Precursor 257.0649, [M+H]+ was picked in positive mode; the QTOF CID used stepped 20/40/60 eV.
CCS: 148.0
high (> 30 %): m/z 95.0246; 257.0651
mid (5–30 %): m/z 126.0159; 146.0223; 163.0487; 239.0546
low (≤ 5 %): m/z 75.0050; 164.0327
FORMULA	C10H7F3N4O
SMILES	O=C(Nc1cc(C(F)(F)F)ccn1)c1cc[nH]n1
